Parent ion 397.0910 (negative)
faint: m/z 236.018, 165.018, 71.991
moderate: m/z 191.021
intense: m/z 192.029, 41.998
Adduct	[M+Cl]-
Candidate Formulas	C17H19FN4O2S (+0.9 ppm), C14H20F2N4O3S (-2.3 ppm), C14H23ClF4N2S (+2.6 ppm), C16H18N4O6 (-2.9 ppm), C15H26Cl2F2O3 (-3.1 ppm); 48 CHNOPSFCl formulas within 5 ppm
Formula	C17H19FN4O2S
Class	Thiophenes / Thiophene carboxylic acids and derivatives
Smiles	NC(=O)Nc1cc(-c2cccc(F)c2)sc1C(=O)NC1CCCNC1
Instrument	Orbitrap ID-X
Collision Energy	NCE 60
